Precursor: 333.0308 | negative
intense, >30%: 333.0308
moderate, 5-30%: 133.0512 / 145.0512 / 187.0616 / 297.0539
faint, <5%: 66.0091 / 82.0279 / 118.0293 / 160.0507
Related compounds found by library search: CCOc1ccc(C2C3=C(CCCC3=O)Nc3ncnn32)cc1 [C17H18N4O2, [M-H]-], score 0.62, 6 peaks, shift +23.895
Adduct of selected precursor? [M-H]-
Molecular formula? C15H12Cl2N4O
State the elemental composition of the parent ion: C15H11Cl2N4O-
Neutral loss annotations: ClH (hydrogen chloride) to 297.0539
Which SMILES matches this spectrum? O=C1CCCC2=C1C(c1ccc(Cl)cc1Cl)n1ncnc1N2
What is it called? 9-(2,4-dichlorophenyl)-5,6,7,9-tetrahydro[1,2,4]triazolo[5,1-b]quinazolin-8(4H)-one
Instrument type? Orbitrap ID-X
Energy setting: merged NCE 20/30/60
